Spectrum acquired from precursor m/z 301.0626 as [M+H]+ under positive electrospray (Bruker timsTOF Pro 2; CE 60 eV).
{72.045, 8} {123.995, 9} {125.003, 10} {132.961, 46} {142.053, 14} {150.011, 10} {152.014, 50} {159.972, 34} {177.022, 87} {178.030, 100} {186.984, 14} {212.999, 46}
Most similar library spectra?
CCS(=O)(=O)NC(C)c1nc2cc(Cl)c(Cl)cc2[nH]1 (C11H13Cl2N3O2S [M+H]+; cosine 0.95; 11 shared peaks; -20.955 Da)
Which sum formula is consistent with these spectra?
C12H14Cl2N4O
Which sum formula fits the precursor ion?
C12H15Cl2N4O+
Which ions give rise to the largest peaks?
212.999 C9H7Cl2N2+; 186.984 C7H5Cl2N2+; 177.022 C9H6ClN2+; 142.053 C9H6N2+; 72.045 C3H6NO+
Translate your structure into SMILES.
CC(NC(=O)N(C)C)c1nc2cc(Cl)c(Cl)cc2[nH]1
